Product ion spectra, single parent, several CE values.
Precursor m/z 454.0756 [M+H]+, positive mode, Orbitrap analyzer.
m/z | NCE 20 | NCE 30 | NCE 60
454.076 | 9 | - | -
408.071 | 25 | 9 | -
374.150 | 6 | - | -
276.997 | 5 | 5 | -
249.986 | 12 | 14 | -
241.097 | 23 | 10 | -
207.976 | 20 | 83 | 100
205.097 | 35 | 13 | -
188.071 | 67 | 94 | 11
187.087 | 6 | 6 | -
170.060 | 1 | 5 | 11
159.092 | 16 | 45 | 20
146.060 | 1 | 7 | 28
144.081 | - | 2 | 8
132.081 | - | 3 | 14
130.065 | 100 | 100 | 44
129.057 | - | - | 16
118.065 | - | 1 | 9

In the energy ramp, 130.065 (C9H8N+) starts as the base peak and 207.976 (C9H7BrN+) ends as it.
fragments	408.071 C21H19BrN3O+, 249.986 C11H9BrNO+, 241.097 C14H13N2O2+, 207.976 C9H7BrN+, 205.097 C11H13N2O2+, 188.071 C11H10NO2+, 170.060 C11H8NO+, 159.092 C10H11N2+
formula	C22H20BrN3O3
smiles	O=C(CCn1ccc2c(Br)cccc21)NC(Cc1c[nH]c2ccccc12)C(=O)O
